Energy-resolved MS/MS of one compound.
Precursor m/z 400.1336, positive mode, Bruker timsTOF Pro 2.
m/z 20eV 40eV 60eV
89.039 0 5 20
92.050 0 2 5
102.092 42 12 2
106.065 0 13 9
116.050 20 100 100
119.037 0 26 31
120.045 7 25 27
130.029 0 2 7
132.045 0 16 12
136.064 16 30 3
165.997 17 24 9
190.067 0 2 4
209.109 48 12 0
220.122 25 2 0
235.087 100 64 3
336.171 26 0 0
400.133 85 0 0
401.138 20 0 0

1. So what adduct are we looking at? [M+H]+
2. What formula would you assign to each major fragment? 220.122 C12H16N2O2+; 165.997 C7H4NO2S+; 136.064 C7H8N2O+; 132.045 C8H6NO+; 120.045 C7H6NO+; 119.037 C7H5NO+; 116.050 C8H6N+; 106.065 C7H8N+
3. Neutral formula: C20H21N3O4S
4. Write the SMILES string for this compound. C(NC(=O)c1ccccc1NS(=O)(=O)Cc1ccc(C#N)cc1)C1CCCO1
